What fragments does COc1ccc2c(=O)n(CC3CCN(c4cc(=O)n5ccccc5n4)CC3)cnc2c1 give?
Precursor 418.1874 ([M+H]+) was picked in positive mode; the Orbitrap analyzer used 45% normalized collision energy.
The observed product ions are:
242.1287 / 1.000 <C14H16N3O+>, 98.0959 / 0.664 <C6H12N+>, 145.0392 / 0.119 <C8H5N2O+>, 138.0908 / 0.082, 110.0595 / 0.065, 162.0545 / 0.049, 174.0659 / 0.034 <C9H8N3O+>, 96.0802 / 0.031 <C6H10N+>
